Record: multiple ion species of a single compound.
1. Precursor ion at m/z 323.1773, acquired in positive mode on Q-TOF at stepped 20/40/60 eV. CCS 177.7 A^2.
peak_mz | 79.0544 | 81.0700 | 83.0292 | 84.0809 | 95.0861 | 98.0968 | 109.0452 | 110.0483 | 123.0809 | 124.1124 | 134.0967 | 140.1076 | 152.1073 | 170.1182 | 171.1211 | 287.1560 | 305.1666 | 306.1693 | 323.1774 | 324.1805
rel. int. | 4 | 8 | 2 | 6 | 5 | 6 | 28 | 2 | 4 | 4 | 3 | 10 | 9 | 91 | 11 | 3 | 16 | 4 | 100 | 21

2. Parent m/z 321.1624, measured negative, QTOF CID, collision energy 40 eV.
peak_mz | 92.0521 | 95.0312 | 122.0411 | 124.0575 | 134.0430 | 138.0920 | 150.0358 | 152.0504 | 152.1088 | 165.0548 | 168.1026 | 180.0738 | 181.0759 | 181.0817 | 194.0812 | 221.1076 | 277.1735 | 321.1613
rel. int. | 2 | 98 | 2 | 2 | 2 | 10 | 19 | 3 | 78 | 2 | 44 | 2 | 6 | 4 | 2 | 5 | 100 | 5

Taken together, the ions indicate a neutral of 322.1700 from 323.1773 as [M+H]+, 322.1697 from 321.1624 as [M-H]-.
formula	C17H23FN2O3
fragments	from the [M+H]+ precursor, 305.1666 C17H22FN2O2+, 170.1182 C9H16NO2+, 152.1073 C9H14NO+, 140.1076 C8H14NO+, 109.0452 C7H6F+
smiles	O=C(O)CCC1CCCCN1CC(=O)NCc1ccc(F)cc1
